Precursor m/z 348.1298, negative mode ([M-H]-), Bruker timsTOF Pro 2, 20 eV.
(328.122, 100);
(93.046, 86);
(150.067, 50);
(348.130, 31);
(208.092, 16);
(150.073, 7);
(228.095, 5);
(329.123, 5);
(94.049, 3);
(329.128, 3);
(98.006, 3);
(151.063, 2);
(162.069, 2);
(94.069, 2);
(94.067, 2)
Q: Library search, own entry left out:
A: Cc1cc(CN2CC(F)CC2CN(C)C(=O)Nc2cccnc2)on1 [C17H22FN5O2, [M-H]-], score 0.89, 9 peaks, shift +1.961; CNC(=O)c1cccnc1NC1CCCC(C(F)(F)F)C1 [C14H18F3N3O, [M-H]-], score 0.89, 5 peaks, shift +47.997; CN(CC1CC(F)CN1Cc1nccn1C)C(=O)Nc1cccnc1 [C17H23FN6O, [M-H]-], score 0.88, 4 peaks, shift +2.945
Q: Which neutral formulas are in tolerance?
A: C16H20FN5OS (-0.5 ppm), C19H19N5S (+2.7 ppm), C10H25ClFN5O3S (+5.8 ppm), C9H25FN5O4PS (+6.3 ppm), C19H16FN5O (+9.1 ppm); 63 CHNOPSFCl formulas within 10 ppm
Q: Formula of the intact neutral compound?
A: C16H20FN5OS
Q: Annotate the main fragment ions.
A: 328.122 C16H18N5OS-, 150.067 C7H8N3O-, 93.046 C5H5N2-
Q: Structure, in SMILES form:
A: CN(CC1CC(F)CN1Cc1nccs1)C(=O)Nc1cccnc1
